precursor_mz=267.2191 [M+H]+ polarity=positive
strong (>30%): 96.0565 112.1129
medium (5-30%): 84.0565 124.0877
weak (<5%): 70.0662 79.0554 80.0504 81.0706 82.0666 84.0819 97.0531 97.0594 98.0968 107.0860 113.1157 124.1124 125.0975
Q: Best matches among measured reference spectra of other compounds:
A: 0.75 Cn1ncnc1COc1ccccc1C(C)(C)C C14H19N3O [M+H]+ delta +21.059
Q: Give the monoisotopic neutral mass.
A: 266.2107
Q: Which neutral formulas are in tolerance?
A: C11H27FN4O2 (+0.1 ppm), C14H26N4O (+4.4 ppm)
Q: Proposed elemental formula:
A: C14H26N4O
Q: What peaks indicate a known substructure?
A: 84.0819 = tetrahydropyridinium (piperidine type)
Q: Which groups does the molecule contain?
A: alcohol, tertiary amine, piperidine
Q: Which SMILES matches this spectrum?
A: C(C)n1nnc(C)c1CN1C(C)CCCC1CCO
Q: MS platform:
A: Bruker timsTOF Pro 2
Q: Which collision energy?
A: 60 eV
